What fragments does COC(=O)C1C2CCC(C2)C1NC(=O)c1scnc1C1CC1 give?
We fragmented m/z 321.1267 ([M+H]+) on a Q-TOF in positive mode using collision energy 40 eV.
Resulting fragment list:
strong (>30%): 97.0114 124.0222 [C6H6NS+] 152.0173 [C7H6NOS+]
medium (5-30%): 93.0346 [C6H5O+] 98.0065 [C4H4NS+] 121.0657 [C8H9O+] 126.0379 [C6H8NS+] 195.0231 321.1278 [C16H21N2O3S+]
weak (<5%): 80.0502 87.0450 [C4H7O2+] 93.0704 [C7H9+] 169.0437 [C7H9N2OS+] 289.1005 [C15H17N2O2S+]
